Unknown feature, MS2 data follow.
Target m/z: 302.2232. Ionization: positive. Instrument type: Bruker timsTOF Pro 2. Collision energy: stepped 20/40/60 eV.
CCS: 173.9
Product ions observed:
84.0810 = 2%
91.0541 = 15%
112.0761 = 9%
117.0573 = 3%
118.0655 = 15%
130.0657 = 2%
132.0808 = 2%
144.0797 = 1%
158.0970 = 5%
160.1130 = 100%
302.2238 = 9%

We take [M+H]+, so the intact neutral weighs 302.2232 - 1.0073 = 301.2159 Da.
The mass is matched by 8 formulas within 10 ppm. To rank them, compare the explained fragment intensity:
C18H27N3O +1.7 ppm, 89%
C15H28FN3O2 -2.1 ppm, 17%
C11H24FN9 +6.8 ppm, 14%
C8H25F2N9O +3.0 ppm, 13%
Of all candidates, C18H27N3O explains the product ions best (+1.7 ppm, RDBE 7).
Product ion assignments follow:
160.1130 C11H14N+, loss of C7H14N2O
158.0970 C11H12N+, loss of C7H16N2O
118.0655 C8H8N+, loss of C10H20N2O
112.0761 C6H10NO+, loss of C12H18N2
91.0541 C7H7+, loss of C11H21N3O; benzyl/tropylium
Identified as CN(Cc1ccccc1N1CCCC1)C(=O)C1CCNCC1 (molecular formula C18H27N3O).
